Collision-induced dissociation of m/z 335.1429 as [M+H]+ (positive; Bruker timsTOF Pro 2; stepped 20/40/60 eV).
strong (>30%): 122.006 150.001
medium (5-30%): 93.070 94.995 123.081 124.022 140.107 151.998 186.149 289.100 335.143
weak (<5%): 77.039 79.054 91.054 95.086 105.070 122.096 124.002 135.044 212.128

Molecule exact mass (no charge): 334.1351
Determine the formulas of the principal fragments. 289.100 C15H17N2O2S+, 186.149 C10H20NO2+, 150.001 C7H4NOS+, 140.107 C8H14NO+, 124.022 C6H6NS+, 123.081 C8H11O+, 122.006 C6H4NS+, 93.070 C7H9+
The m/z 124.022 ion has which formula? C6H6NS+
What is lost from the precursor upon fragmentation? C2H6O (ethanol) to 289.100
Formula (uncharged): C17H22N2O3S
What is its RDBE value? 8
Structure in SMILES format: CCOC1CC(NC(=O)c2cc3sccc3[nH]2)C12CCOCC2
